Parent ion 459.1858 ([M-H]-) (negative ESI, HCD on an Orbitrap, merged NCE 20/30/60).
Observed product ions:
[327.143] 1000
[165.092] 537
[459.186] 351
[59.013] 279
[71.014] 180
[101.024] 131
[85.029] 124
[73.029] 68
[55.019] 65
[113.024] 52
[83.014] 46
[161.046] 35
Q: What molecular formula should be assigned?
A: C21H32O11
Q: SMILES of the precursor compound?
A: CC(CCc1ccc(O)cc1)OC1OC(COC2OC(CO)C(O)C2O)C(O)C(O)C1O
